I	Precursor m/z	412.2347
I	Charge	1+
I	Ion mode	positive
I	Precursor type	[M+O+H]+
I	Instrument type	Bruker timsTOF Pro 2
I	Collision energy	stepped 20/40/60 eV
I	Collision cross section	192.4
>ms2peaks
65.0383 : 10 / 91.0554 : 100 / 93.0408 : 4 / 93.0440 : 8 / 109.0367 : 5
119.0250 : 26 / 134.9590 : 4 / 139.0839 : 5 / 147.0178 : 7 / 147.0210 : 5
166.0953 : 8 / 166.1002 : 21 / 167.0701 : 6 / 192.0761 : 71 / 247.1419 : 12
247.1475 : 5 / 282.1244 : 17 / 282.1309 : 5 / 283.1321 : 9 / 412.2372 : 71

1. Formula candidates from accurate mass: C22H29N5O2 (+1.0 ppm), C16H35Cl2N7 (-1.5 ppm), C20H28F3N5 (+7.2 ppm); 36 CHNOPSFCl formulas within 10 ppm
2. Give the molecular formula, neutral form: C22H29N5O2
3. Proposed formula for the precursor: C22H30N5O3+
4. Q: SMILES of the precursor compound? CN(C)C(=O)c1cc(NC(=O)NCC2CCCN(Cc3ccccc3)C2)ccn1
